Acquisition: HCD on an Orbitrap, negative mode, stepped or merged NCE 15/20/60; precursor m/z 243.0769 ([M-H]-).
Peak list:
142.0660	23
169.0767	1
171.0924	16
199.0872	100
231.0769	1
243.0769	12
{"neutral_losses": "CO2 (carbon dioxide) to 199.0872", "formula": "C13H12N2O3", "smiles": "Cc1cc(C(=O)NCC(=O)O)nc2ccccc12"}
